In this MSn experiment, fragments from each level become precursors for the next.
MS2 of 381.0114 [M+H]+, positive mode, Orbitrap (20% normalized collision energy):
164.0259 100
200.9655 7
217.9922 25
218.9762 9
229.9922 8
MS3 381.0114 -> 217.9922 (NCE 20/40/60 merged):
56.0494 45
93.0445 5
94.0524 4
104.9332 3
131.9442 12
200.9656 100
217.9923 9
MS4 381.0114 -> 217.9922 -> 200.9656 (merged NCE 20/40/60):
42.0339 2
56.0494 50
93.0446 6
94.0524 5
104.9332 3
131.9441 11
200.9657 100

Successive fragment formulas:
C15H15BrClN4O+ -(C9H6ClN)-> C6H9BrN3O+ -(H3N)-> C6H6BrN2O+
FORMULA: C15H14BrClN4O
SMILES: Cc1c(Br)c(C(=O)NCc2cc3cc(Cl)ccc3[nH]2)nn1C
